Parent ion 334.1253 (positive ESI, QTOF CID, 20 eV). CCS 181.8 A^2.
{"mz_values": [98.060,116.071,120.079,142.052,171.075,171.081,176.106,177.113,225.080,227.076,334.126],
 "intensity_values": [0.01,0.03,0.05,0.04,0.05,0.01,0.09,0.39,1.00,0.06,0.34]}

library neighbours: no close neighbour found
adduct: [M+Na]+
neutral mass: 311.1355
candidate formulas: C16H22FNO2S (+1.8 ppm), C15H21NO6 (-2.6 ppm), C11H17F4N5O (-2.7 ppm), C13H20F3NO4 (+5.3 ppm), C19H21NOS (+5.4 ppm); 26 CHNOPSFCl formulas within 10 ppm
formula: C16H22FNO2S
fragments: 225.080 C9H16NNaO2S+, 120.079 C6H11NNa+
smiles: O=S(Cc1cccc(F)c1)C(C)C(=O)NC1CCCCC1
